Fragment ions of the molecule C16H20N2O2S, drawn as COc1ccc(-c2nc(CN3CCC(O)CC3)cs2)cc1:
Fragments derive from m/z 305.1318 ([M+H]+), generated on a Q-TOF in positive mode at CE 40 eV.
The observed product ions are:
**intense (30-100%)** 134.061	204.048 [C11H10NOS+]
**moderate (5-30%)** 70.996	177.038
**faint (0-5%)** 189.026 [C10H7NOS+]
Collision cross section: 176.1
